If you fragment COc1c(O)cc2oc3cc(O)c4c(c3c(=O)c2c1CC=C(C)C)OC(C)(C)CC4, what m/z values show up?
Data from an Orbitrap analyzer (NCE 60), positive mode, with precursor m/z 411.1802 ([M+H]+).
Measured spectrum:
strong (>30%): 299.055 [C16H11O6+] 284.031 [C15H8O6+] 271.060 [C15H11O5+] 297.039 [C16H9O6+] 355.117 [C20H19O6+]
medium (5-30%): 337.107 [C20H17O5+] 307.060 [C18H11O5+] 272.068 [C15H12O5+] 322.083 [C19H14O5+] 325.070 [C18H13O6+] 285.039 [C15H9O6+] 311.055 [C17H11O6+] 293.044 [C17H9O5+] 277.086 [C18H13O3+] 319.096 [C20H15O4+] 243.065 [C14H11O4+] 256.036 [C14H8O5+] 282.052 [C16H10O5+]
weak (<5%): 305.080 [C19H13O4+] 297.075 [C17H13O5+]
